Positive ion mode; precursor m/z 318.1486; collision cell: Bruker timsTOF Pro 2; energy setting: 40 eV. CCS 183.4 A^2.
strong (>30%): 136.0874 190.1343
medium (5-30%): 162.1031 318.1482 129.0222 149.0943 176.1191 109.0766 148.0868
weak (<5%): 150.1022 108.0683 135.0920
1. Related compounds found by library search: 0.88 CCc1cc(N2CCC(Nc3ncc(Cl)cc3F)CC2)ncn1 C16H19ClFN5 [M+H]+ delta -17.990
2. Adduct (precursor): [M+H]+
3. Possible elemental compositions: C13H23N3O4S (+1.2 ppm), C16H20ClN5 (+1.9 ppm), C14H19N7S (-3.0 ppm), C15H21F2NO4 (-8.0 ppm), C9H25ClN5O3P (+9.4 ppm); 42 CHNOPSFCl formulas within 10 ppm
4. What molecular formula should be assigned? C16H20ClN5
5. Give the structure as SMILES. CCc1cc(N2CCC(Nc3ccncc3Cl)CC2)ncn1
6. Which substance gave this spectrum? 3-chloro-N-[1-(6-ethylpyrimidin-4-yl)piperidin-4-yl]pyridin-4-amine
